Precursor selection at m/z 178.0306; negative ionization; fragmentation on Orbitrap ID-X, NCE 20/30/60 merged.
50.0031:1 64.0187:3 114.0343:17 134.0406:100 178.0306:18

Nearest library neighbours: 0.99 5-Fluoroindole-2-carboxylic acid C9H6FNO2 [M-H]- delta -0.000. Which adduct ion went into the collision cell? [M-H]-. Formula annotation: C9H6FNO2. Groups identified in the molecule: carboxylic acid, benzene ring, indole, aryl fluoride. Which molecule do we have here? 5-fluoro-1H-indole-3-carboxylic acid. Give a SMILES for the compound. O=C(O)c1c[nH]c2ccc(F)cc12.
